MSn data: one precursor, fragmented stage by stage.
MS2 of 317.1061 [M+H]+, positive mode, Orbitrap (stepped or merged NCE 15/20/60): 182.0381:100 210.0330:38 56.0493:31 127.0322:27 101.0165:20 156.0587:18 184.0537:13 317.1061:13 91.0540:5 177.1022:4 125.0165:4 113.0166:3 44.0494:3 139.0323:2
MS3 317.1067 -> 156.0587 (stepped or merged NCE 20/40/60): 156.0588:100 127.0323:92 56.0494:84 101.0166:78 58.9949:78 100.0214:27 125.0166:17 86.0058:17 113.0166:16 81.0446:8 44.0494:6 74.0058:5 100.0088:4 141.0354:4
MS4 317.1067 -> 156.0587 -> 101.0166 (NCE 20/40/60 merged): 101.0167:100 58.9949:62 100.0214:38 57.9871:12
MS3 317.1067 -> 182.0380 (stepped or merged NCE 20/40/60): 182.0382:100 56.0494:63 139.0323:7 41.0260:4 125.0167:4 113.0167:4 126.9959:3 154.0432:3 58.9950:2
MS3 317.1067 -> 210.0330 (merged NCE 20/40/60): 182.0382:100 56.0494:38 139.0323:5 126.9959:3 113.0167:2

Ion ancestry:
C15H17N4O2S+ -(C9H7NO2)-> C6H10N3S+ -(C3H5N)-> C3H5N2S+
C15H17N4O2S+ -(C8H9NO)-> C7H8N3OS+
C15H17N4O2S+ -(C7H9N)-> C8H8N3O2S+
What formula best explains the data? C15H16N4O2S. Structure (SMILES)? Cc1ccccc1NC(=O)N1CCN(c2nccs2)C(=O)C1.
